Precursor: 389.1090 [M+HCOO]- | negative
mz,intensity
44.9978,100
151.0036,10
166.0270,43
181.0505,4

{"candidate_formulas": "C15H20O9 (+0.2 ppm), C9H19ClF2N8S (-0.6 ppm), C18H23Cl2FO (-0.6 ppm); 40 CHNOPSFCl formulas within 5 ppm", "formula": "C15H20O9", "fragments": "181.0505 C9H9O4-; 166.0270 C8H6O4-; 44.9978 CHO2-", "smiles": "COC(=O)c1ccc(OC2OC(CO)C(O)C(O)C2O)c(OC)c1", "name": "Methyl vanillate glucoside", "instrument": "Orbitrap ID-X", "collision_energy": "NCE 60"}
